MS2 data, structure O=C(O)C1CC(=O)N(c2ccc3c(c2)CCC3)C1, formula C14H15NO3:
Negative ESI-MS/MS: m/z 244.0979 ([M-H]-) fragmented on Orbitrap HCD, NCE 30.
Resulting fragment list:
strong (>30%): 200.1076 [C13H14NO-] 99.0083 [C4H3O3-]
medium (5-30%): 244.0974 [C14H14NO3-] 214.0869 [C13H12NO2-] 132.0812 [C9H10N-] 67.0183 [C4H3O-] 200.0716 [C12H10NO2-]
weak (<5%): 55.0184 [C3H3O-] 185.0475 [C11H7NO2-]
